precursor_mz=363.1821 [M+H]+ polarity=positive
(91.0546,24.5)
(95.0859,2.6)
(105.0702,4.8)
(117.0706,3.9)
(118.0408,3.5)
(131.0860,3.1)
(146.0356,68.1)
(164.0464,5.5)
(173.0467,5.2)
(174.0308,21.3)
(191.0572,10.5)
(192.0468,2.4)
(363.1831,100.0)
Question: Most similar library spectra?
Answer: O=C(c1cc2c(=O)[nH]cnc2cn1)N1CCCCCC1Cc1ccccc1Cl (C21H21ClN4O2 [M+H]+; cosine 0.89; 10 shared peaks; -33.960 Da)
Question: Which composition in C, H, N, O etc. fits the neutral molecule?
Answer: C21H22N4O2
Question: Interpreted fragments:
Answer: 191.0572 C8H7N4O2+; 174.0308 C8H4N3O2+; 173.0467 C8H5N4O+; 146.0356 C7H4N3O+; 91.0546 C7H7+
Question: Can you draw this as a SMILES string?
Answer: O=C(NCC1CCC(c2ccccc2)CC1)c1cc2c(=O)[nH]cnc2cn1
Question: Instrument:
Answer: Bruker timsTOF Pro 2
Question: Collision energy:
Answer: stepped 20/40/60 eV
Question: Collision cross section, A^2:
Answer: 201.5
